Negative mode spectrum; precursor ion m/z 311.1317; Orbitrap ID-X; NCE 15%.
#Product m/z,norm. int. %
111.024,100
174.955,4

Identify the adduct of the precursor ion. [M-H]-
Q: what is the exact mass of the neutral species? 312.1386
Anyone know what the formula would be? C17H17FN4O
Compound: 2-cyclopropyl-N-[2-(4-fluorophenoxy)ethyl]pyrazolo[1,5-a]pyrazin-4-amine
Structural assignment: c12cc(C3CC3)nn1ccnc2NCCOc1ccc(F)cc1
